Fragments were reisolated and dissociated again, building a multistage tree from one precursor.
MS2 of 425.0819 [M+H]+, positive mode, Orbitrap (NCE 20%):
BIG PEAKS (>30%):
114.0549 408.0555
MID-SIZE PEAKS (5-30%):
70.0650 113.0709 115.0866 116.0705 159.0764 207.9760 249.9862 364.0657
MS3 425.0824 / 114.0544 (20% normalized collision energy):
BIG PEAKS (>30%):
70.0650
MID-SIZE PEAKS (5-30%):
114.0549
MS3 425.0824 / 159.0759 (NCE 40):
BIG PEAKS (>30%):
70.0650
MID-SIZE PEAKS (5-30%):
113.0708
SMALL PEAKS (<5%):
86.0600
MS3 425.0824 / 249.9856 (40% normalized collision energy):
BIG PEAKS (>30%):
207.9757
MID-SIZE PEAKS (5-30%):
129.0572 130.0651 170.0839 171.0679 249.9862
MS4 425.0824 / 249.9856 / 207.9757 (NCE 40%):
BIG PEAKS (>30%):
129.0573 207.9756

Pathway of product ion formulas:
C17H22BrN4O4+, minus C12H14BrN3O2 gives C5H8NO2+
C17H22BrN4O4+, minus C11H11BrN2O gives C6H11N2O3+
C17H22BrN4O4+, minus C6H13N3O3 gives C11H9BrNO+, minus C2H2O gives C9H7BrN+
Formula	C17H21BrN4O4
Class	Amino acids, peptides, and analogues
Name	EiM08-12025
Smiles	NC(=O)NCCCC(NC(=O)CCn1ccc2c(Br)cccc21)C(=O)O
